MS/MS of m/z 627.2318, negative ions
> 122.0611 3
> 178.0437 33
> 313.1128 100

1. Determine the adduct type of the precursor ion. [2M-H]-
2. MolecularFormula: C16H18N4OS
3. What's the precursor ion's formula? C32H35N8O2S2-
4. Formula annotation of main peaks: 313.1128 C16H17N4OS-, 178.0437 C8H8N3S-
5. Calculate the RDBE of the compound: 10
6. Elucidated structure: c1(C)c(CNc2nc(CC)nc3sccc23)[nH]cc(C)c1=O
7. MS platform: Bruker timsTOF Pro 2
8. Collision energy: 60 eV
9. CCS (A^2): 270.0
